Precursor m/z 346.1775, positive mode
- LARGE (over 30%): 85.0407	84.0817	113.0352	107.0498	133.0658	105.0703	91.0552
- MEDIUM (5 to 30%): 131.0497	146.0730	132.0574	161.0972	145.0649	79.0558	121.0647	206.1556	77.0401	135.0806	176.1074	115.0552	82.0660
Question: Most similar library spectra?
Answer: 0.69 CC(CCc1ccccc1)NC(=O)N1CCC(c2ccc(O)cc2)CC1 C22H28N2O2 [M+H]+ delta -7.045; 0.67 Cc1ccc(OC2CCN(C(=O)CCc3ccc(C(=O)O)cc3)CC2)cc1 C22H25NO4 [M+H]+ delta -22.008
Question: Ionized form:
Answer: [M+H]+
Question: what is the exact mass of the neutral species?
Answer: 345.1689
Question: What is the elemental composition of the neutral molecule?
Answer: C18H23N3O4
Question: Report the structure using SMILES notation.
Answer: CCOc1ccccc1C1CCN(C(=O)CN2C(=O)CNC2=O)CC1
Question: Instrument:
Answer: Bruker timsTOF Pro 2
Question: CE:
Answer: 60 eV
Question: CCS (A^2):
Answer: 270.5
